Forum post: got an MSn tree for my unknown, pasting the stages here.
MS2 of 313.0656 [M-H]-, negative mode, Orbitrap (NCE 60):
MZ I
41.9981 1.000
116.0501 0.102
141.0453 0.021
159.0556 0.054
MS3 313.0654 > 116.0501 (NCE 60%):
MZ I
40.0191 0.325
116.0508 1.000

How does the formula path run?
C16H13N2O3S- -(C8H7NO3S)-> C8H6N-
formula	C16H14N2O3S
smiles	c1(C(=O)NC(CC(=O)O)c2cccs2)ccc2cc[nH]c2c1
